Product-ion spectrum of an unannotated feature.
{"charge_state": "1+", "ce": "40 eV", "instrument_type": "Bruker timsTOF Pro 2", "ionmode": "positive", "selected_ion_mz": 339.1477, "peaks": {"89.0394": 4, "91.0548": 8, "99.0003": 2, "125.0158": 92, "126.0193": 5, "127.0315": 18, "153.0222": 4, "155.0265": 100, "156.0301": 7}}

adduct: [M+H]+
neutral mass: 338.1397
precursor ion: C17H24ClN2O3+
fragments: 155.0265 C8H8ClO+, 127.0315 C7H8Cl+, 125.0158 C7H6Cl+, 91.0548 C7H7+, 89.0394 C7H5+
diagnostic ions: 125.0158 = chlorobenzyl; 91.0548 = benzyl/tropylium
formula: C17H23ClN2O3
rdbe: 7
groups: amide; methoxy; tertiary amine; benzene ring; piperazine; aryl chloride
smiles: COc1ccc(Cl)cc1CN1CCN(C(=O)C2CCCO2)CC1
